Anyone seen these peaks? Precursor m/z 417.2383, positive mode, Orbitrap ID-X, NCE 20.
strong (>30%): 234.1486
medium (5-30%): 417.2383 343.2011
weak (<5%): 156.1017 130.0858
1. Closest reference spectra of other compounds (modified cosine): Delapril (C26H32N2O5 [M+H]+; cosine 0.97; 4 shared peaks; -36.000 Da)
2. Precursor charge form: [M+H]+
3. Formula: C23H32N2O5
4. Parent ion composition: C23H33N2O5+
5. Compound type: Amino acids, peptides, and analogues
6. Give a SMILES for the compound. CCOC(=O)C(CCc1ccccc1)NC(C)C(=O)N1C(C(=O)O)CC2CCCC21
7. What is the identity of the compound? Ramipril (Altace)
